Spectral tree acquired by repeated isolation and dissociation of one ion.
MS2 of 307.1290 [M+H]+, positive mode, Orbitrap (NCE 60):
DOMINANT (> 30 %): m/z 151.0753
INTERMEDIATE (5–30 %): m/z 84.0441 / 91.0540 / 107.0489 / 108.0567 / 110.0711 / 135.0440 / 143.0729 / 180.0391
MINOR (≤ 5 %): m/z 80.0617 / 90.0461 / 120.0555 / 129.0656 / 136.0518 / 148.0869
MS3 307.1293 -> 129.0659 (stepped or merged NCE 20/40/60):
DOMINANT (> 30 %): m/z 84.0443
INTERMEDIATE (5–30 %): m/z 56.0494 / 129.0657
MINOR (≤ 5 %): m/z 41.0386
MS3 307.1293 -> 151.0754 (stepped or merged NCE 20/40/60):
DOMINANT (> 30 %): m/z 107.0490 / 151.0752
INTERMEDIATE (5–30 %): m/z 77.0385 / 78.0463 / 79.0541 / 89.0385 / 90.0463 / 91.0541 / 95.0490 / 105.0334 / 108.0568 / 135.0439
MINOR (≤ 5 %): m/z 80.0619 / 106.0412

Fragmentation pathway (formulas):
C15H19N2O5+ -(C10H10O3)-> C5H9N2O2+
C15H19N2O5+ -(C6H8N2O3)-> C9H11O2+
Question: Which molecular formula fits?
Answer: C15H18N2O5
Question: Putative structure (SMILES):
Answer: COc1ccc(CC(=O)NC2CCC(=O)NC2=O)cc1OC
